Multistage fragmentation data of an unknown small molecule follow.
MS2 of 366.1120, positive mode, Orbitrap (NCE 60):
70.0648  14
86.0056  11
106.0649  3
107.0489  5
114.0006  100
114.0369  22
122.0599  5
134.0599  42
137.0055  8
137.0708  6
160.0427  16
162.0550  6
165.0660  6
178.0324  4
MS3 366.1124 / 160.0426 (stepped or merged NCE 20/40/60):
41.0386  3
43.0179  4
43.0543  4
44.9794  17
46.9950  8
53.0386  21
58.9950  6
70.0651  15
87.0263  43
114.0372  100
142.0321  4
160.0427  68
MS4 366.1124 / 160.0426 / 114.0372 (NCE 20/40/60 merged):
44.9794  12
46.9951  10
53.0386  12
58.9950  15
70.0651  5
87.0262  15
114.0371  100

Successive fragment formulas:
C16H20N3O5S+, minus C10H10N2O3 gives C6H10NO2S+, minus CH2O2 gives C5H8NS+
Adduct:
[M+H]+
Q: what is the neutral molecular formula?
C16H19N3O5S
Biosynthetic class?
Amino acids and Peptides > β-lactams
Structural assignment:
CC1(C)SC2C(NC(=O)C(N)c3ccc(O)cc3)C(=O)N2C1C(=O)O
Proposed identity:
amoxicillin
